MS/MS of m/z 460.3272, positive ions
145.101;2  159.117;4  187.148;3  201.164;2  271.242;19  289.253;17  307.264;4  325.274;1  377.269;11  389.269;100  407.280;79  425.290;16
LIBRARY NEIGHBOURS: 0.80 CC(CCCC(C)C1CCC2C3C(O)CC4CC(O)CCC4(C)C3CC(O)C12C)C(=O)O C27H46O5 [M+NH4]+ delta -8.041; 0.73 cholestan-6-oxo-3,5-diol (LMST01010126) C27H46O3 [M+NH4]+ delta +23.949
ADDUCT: [M+NH4]+
NEUTRAL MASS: 442.2931
FORMULA: C24H42O7
PRECURSOR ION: C24H46NO7+
CLASS: Lipids and lipid-like molecules > Prenol lipids > Diterpenoids
SMILES: CC(CCOC(=O)CCC(=O)O)CCC1(C)C(C)CCC2(C)C1CC(O)C(O)C2(C)O
INSTRUMENT: Orbitrap ID-X
COLLISION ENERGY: NCE 15
